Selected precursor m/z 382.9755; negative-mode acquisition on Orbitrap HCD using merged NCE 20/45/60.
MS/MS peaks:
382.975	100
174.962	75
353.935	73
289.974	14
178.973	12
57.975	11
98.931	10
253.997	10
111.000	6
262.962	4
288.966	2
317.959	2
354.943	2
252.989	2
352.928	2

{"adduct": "[M-H]-", "neutral_mass": "383.9828", "formula": "C15H13ClN2O2S3", "smiles": "CCSc1nc2ccc(NS(=O)(=O)c3ccccc3Cl)cc2s1", "name": "2-CHLORO-N-[2-(ETHYLSULFANYL)-1,3-BENZOTHIAZOL-6-YL]BENZENE-1-SULFONAMIDE"}
